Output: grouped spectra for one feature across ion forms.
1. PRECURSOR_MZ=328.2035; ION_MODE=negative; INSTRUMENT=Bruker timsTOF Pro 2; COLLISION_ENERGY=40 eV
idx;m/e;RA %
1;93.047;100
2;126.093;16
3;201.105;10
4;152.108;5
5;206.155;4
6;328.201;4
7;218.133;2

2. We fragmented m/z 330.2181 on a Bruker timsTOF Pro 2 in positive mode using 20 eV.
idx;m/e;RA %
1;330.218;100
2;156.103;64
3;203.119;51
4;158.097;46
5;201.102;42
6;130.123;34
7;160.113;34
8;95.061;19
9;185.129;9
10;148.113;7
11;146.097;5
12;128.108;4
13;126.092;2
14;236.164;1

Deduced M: 329.2108 from 328.2035 as [M-H]-; 329.2108 from 330.2181 as [M+H]+.
{"formula": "C19H27N3O2", "fragments": "from the [M-H]- precursor, 206.155 C13H20NO-; 201.105 C12H13N2O-; 152.108 C9H14NO-; 126.093 C7H12NO-; 93.047 C5H5N2-", "smiles": "O=C(CC1CCCC1)NC1CCC(C(=O)Nc2ccncc2)CC1"}
